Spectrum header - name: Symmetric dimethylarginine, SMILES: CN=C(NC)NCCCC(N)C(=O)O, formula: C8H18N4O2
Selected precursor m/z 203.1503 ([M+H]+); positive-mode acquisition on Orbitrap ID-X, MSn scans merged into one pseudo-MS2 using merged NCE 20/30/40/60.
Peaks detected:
44.049=3(C2H6N+)  70.065=100(C4H8N+)  71.049=9(C4H7O+)  71.060=28(C3H7N2+)  88.087=10(C3H10N3+)  115.087=10(C5H11N2O+)  116.071=32(C5H10NO2+)  126.103=4(C6H12N3+)  133.097=10(C5H13N2O2+)  158.129=14(C7H16N3O+)  172.108=25(C7H14N3O2+)  203.151=23(C8H19N4O2+)
